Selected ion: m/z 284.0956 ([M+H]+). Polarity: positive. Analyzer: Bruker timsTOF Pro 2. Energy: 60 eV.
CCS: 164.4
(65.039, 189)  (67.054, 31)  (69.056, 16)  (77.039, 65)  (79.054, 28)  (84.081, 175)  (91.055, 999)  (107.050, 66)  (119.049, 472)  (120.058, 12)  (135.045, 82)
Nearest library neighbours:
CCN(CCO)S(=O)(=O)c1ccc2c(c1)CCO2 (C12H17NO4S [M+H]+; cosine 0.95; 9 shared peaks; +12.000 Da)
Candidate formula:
C13H17NO4S
Which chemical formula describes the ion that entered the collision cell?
C13H18NO4S+
Annotate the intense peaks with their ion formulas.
119.049 C8H7O+, 107.050 C7H7O+, 91.055 C7H7+, 84.081 C5H10N+, 65.039 C5H5+
Which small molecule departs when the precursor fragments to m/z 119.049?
C5H11NO3S
Enter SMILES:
O=S(=O)(NCC1CCCO1)c1ccc2c(c1)CCO2
Common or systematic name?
N-[(oxolan-2-yl)methyl]-2,3-dihydro-1-benzofuran-5-sulfonamide
